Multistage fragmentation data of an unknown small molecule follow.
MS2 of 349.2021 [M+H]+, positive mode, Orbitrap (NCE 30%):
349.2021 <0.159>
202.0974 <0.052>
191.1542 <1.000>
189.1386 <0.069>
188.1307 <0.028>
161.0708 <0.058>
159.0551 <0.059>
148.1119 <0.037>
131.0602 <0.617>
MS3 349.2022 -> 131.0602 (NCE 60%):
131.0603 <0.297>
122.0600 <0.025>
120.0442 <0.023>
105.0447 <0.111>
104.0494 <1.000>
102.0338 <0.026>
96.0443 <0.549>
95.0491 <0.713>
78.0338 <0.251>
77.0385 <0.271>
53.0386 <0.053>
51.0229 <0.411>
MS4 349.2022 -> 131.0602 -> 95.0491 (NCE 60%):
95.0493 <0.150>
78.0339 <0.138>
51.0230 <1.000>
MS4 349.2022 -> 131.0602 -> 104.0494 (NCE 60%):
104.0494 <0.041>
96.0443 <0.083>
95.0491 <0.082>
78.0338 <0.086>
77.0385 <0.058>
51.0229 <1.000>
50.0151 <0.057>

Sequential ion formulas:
C21H25N4O+ -(C13H18N2O)-> C8H7N2+ -(CHN)-> C7H6N+
1. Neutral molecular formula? C21H24N4O
2. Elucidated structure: CCC1CN(c2ccccc2)CCN1C(=O)Cc1c[nH]c2ncccc12
